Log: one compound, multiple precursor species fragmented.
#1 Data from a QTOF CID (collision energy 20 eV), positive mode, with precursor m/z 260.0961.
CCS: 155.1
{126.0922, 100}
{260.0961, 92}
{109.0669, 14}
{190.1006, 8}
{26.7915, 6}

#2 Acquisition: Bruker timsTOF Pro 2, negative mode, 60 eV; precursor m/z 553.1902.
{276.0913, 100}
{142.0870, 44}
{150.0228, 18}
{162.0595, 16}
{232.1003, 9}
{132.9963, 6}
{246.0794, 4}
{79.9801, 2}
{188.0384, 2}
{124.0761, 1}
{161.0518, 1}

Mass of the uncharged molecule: 277.0994 from 260.0961 as [M+H-H2O]+; 277.0987 from 553.1902 as [2M-H]-.
- What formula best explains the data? C11H19NO5S
- Label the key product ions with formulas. from the [2M-H]- precursor, 276.0913 C11H18NO5S-; 232.1003 C10H18NO3S-; 162.0595 C6H12NO2S-; 150.0228 C4H8NO3S-; 142.0870 C7H12NO2-
- Enter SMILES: O=C(O)C1CCC(NS(=O)(=O)C2CCOC2)CC1
- What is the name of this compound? 4-(oxolane-3-sulfonamido)cyclohexane-1-carboxylic acid
